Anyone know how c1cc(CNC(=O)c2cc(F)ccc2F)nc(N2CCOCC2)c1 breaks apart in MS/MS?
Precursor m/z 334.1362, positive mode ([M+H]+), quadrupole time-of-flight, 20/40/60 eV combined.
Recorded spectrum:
92.0503 : 26
106.0661 : 58
113.0204 : 45 = C6H3F2+
120.0712 : 66
132.0698 : 37
133.0768 : 88
141.0161 : 122 = C7H3F2O+
147.0924 : 34
177.1029 : 255
334.1380 : 1000 = C17H18F2N3O2+
